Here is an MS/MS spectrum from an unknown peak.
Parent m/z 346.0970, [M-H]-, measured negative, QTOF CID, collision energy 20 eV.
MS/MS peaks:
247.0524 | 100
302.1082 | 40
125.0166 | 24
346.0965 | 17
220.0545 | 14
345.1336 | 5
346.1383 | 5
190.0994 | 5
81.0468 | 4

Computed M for [M-H]-: 346.0970 + 1.0073 = 347.1043
formula_candidates=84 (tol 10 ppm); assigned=C17H18ClN3O3; error=+1.7 ppm; rdbe=10
Fragment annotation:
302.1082 C16H17ClN3O-, loss of carbon dioxide (CO2)
220.0545 C12H11ClNO-, loss of C5H6N2O2
190.0994 C10H12N3O-, loss of C7H5ClO2
125.0166 C7H6Cl-, loss of C10H11N3O3
81.0468 C4H5N2-, loss of C13H12ClNO3
Matched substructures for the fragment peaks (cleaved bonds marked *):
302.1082 *c1cnn(C)c1C(=O)N(Cc1ccccc1Cl)CC1CC1
220.0545 *C(=O)N(Cc1ccccc1Cl)CC1CC1
190.0994 *CN(CC1CC1)C(=O)c1c(*)cnn1C
125.0166 *Cc1ccccc1Cl
Everything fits 5-{[(2-chlorophenyl)methyl](cyclopropylmethyl)carbamoyl}-1-methyl-1H-pyrazole-4-carboxylic acid, C17H18ClN3O3, SMILES C(=O)(O)c1cnn(C)c1C(=O)N(Cc1ccccc1Cl)CC1CC1.
